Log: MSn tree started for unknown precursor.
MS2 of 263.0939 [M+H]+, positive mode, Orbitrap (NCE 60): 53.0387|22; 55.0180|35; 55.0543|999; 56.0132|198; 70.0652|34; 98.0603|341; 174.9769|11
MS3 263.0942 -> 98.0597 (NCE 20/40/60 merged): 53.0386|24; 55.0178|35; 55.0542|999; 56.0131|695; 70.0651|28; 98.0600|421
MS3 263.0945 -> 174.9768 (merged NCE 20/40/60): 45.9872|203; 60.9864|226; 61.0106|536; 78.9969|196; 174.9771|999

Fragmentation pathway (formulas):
C12H12FN4O2+ -(C7H4FN3O)-> C5H8NO+
Formula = C12H11FN4O2
Smiles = O=C(c1nnc(-c2ccc(F)cn2)o1)N1CCCC1
